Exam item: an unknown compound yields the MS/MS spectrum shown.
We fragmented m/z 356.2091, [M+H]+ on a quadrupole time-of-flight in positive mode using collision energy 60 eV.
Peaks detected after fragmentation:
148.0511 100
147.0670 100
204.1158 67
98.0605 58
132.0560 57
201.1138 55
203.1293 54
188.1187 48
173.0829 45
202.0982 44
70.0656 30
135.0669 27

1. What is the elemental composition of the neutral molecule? C19H25N5O2
2. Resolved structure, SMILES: C1CN(C(=O)CC)CC1c1nc(-c2ccc(N3CCCCC3)nc2)no1
